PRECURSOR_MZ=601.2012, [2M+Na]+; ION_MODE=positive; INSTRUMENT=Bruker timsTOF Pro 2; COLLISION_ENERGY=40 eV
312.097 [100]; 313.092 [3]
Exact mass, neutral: 289.1063
Assigned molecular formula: C14H15N3O4
